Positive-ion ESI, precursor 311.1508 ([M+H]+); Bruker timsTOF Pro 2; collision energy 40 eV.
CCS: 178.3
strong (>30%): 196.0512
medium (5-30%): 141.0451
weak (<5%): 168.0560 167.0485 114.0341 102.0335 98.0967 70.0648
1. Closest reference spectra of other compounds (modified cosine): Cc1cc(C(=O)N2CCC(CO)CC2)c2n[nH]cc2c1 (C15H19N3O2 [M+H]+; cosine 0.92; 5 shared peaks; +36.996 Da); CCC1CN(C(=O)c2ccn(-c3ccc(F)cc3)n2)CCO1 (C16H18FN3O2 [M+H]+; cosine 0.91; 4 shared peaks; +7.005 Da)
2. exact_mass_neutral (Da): 310.1430
3. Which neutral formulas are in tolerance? C17H18N4O2 (+1.8 ppm), C12H19ClN8 (+4.5 ppm), C15H17F3N4 (+9.6 ppm); 32 CHNOPSFCl formulas within 10 ppm
4. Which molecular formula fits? C17H18N4O2
5. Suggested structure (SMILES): CC1CN(C(=O)c2ccn(-c3cccc(C#N)c3)n2)CCCO1
